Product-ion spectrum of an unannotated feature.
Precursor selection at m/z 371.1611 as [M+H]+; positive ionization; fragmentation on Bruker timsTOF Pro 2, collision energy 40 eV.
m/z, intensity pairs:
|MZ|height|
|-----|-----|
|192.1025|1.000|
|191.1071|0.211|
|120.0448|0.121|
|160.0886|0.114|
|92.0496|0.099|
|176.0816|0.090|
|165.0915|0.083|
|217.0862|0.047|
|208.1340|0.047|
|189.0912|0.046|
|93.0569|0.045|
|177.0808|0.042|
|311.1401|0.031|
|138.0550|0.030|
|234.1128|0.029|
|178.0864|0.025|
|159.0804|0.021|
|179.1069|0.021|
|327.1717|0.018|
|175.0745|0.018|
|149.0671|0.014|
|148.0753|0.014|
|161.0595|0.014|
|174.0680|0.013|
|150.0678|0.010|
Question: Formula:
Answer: C20H22N2O5
Question: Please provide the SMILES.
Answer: COc1cc2c(cc1OC)C(CC(=O)O)N(C(=O)Cc1cccnc1)CC2
Question: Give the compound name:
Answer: 2-{6,7-dimethoxy-2-[2-(pyridin-3-yl)acetyl]-1,2,3,4-tetrahydroisoquinolin-1-yl}acetic acid
